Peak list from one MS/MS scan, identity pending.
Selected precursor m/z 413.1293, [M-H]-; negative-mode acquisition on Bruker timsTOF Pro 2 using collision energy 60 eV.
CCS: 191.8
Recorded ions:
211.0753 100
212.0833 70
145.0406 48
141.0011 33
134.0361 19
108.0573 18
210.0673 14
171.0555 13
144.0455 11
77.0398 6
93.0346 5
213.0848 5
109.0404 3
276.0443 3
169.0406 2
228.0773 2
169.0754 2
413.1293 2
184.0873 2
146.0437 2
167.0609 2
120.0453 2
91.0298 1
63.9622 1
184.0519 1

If [M-H]- is correct, the neutral compound is 413.1293 + 1.0073 = 414.1366 Da.
The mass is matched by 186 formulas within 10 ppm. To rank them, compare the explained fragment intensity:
C13H22N10O2S2 -0.7 ppm, 100%
C20H22N4O4S +1.0 ppm, 100%
C18H24F2N4OS2 +1.5 ppm, 100%
Equal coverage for C20H22N4O4S and C13H22N10O2S2 in the MS/MS; the formula we report is C20H22N4O4S (+1.0 ppm, RDBE 12).
Can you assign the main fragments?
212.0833 C12H10N3O-, loss of C8H11NO3S
210.0673 C12H8N3O-, loss of C8H13NO3S
141.0011 C6H5O2S-, loss of C14H16N4O2
134.0361 C6H4N3O-, loss of C14H17NO3S
108.0573 C5H6N3-, loss of C15H15NO4S
93.0346 C6H5O-, loss of C14H16N4O3S
77.0398 C6H5-, loss of C14H16N4O4S
The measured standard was 3-({2-hydroxy-4-azatricyclo[4.2.1.0,3,7]nonan-4-yl}sulfonyl)-N-(2-methylpyrimidin-4-yl)benzamide (C20H22N4O4S), SMILES Cc1nccc(NC(=O)c2cccc(S(=O)(=O)N3CC4CC5CC4C3C5O)c2)n1.
